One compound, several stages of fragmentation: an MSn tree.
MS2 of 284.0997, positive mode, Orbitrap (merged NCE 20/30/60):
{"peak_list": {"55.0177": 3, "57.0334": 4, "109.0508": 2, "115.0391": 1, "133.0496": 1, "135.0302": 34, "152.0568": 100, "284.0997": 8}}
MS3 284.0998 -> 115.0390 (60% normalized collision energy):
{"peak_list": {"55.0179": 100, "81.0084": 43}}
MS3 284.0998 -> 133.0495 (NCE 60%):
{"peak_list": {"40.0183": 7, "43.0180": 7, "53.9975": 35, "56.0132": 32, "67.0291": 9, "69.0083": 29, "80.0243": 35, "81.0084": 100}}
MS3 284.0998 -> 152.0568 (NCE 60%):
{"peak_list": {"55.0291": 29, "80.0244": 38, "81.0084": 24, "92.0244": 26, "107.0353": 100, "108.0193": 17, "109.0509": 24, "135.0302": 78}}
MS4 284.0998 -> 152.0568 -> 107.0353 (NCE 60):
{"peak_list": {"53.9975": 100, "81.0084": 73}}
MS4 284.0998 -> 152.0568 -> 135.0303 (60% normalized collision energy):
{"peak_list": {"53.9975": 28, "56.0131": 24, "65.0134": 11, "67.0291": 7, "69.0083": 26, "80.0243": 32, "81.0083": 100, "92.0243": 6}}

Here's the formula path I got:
C10H14N5O5+ -(C5H7N5O2)-> C5H7O3+
C10H14N5O5+ -(C5H5N5O)-> C5H9O4+
C10H14N5O5+ -(C5H8O4)-> C5H6N5O+ -(CH3NO)-> C4H3N4+
C10H14N5O5+ -(C5H8O4)-> C5H6N5O+ -(H3N)-> C5H3N4O+
{"adduct": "[M+H]+", "formula": "C10H13N5O5", "class": "Purine nucleosides", "np_class": "Carbohydrates > Nucleosides", "smiles": "Nc1[nH]c(=O)nc2c1ncn2C1OC(CO)C(O)C1O", "name": "isoguanosine"}
